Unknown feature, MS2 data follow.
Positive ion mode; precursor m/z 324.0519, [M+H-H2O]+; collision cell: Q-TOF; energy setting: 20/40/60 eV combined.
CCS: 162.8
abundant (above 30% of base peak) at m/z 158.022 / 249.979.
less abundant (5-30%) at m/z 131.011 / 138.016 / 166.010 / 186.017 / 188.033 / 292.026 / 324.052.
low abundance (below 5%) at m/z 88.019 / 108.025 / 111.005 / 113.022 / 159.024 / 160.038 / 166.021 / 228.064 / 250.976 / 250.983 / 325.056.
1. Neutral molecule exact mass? 341.0545
2. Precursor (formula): C12H13F3NO4S+
3. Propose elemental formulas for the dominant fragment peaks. 292.026 C11H9F3NO3S+, 249.979 C8H3F3NO3S+, 188.033 C8H5F3NO+, 186.017 C8H3F3NO+, 158.022 C7H3F3N+
4. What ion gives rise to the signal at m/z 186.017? C8H3F3NO+
5. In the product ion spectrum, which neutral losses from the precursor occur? CH4O (methanol) to 292.026
6. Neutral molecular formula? C12H14F3NO5S
7. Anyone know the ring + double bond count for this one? 5
8. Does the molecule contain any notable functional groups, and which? carboxylic acid, methoxy, aniline nitrogen, sulfonamide, benzene ring, trifluoromethyl
9. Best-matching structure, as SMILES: COC(C)CS(=O)(=O)Nc1ccc(C(=O)O)c(C(F)(F)F)c1
